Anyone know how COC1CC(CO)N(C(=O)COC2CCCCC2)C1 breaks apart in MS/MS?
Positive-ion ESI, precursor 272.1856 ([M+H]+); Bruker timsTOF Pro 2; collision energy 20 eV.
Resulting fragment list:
idx,mz,intensity
1,83.086,4
2,100.076,3
3,114.092,21
4,132.102,2
5,172.097,38
6,190.108,100
7,272.187,8
Ion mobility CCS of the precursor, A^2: 166.8
